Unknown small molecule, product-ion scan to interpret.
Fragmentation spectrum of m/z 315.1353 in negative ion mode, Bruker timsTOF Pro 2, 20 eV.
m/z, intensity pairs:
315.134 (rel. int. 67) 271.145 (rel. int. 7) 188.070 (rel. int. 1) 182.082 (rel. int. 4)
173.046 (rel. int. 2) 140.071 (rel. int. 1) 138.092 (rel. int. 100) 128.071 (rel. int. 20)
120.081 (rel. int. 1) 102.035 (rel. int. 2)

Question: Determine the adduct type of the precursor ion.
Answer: [M-H]-
Question: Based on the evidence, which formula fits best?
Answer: C17H20N2O4
Question: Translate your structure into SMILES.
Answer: COc1ccc(-c2cc(CN3CCCC3(C)C(=O)O)on2)cc1
